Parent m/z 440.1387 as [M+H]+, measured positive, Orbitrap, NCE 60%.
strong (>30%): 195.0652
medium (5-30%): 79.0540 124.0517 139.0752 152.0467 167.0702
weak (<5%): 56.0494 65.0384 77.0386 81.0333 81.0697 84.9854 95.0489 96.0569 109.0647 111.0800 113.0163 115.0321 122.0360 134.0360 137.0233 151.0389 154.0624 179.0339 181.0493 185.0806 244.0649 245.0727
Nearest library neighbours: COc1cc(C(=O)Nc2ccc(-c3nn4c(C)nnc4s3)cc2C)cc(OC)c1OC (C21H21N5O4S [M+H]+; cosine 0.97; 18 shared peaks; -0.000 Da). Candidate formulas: C21H21N5O4S (0.0 ppm), C16H19ClF5N7 (+0.8 ppm), C12H20F6N7O2P (-1.4 ppm); 116 CHNOPSFCl formulas within 5 ppm. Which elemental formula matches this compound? C21H21N5O4S. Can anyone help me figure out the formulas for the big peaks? 195.0652 C10H11O4+, 167.0702 C9H11O3+, 152.0467 C8H8O3+, 139.0752 C8H11O2+, 124.0517 C7H8O2+, 109.0647 C7H9O+, 79.0540 C6H7+. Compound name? N-[4-(3-ethyl[1,2,4]triazolo[3,4-b][1,3,4]thiadiazol-6-yl)phenyl]-3,4,5-trimethoxybenzamide. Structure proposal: CCc1nnc2sc(-c3ccc(NC(=O)c4cc(OC)c(OC)c(OC)c4)cc3)nn12.
